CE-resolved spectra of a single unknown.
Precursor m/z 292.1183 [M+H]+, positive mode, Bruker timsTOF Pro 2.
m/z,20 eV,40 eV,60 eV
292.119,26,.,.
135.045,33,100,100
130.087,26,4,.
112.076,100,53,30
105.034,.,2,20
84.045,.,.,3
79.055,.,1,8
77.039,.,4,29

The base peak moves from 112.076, C6H10NO+, at the lowest energy to 135.045, C8H7O2+, at the highest.
Question: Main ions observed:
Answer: 135.045 C8H7O2+; 130.087 C6H12NO2+; 112.076 C6H10NO+; 105.034 C7H5O+; 77.039 C6H5+
Question: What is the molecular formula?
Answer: C15H17NO5
Question: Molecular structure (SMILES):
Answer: O=C(Cc1ccc2c(c1)OCO2)NC1CCC(C(=O)O)C1
